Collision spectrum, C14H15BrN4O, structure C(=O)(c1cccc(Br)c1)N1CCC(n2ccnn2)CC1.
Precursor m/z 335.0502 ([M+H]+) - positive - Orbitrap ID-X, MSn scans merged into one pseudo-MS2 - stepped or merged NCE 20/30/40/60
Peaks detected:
182.9441: 100 = C7H4BrO+, 266.0173: 75 = C12H13BrNO+, 182.9552: 44, 76.0307: 42 = C6H4+, 172.9597: 31, 75.0229: 20 = C6H3+, 154.9491: 15 = C6H4Br+, 50.0151: 11 = C4H2+
94.0413: 11 = C6H6O+, 211.9706: 7 = C8H7BrNO+, 335.0500: 7 = C14H16BrN4O+, 74.0150: 2 = C6H2+
